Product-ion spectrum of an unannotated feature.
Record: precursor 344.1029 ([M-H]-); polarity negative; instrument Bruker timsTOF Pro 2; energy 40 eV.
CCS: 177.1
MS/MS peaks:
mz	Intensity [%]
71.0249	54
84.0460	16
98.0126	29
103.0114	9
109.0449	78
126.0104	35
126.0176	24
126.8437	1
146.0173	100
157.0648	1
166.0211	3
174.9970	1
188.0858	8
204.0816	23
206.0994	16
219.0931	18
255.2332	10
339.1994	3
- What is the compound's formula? C15H15F4N3O2
- Which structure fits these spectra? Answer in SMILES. CC(CC(=O)NCc1nc(C(F)(F)F)no1)Cc1cccc(F)c1
